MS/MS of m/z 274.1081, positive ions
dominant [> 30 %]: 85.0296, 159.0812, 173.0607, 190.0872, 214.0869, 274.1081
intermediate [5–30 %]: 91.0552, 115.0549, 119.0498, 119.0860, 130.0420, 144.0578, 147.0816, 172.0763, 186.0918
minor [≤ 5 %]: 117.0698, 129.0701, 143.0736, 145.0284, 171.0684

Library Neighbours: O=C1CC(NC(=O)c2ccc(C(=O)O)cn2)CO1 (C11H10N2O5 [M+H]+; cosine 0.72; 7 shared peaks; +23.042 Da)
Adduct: [M+H]+
Formula: C15H15NO4
Smiles: CCc1ccc2occ(C(=O)NC3COC(=O)C3)c2c1
Instrument: Bruker timsTOF Pro 2
Collision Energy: 20/40/60 eV combined
Ccs: 161.4
